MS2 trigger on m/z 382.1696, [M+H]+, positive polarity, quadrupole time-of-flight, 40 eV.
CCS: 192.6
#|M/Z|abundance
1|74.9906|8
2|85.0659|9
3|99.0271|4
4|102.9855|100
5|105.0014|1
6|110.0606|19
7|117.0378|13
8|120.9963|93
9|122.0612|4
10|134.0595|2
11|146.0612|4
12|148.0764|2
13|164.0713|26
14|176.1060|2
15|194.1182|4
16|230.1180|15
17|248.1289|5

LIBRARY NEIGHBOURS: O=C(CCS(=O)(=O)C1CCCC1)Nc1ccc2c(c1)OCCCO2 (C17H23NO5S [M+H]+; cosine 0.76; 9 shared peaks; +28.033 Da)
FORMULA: C19H27NO5S
SMILES: O=C(CCS(=O)(=O)C1CCCC1)Nc1cccc(OCC2CCCO2)c1
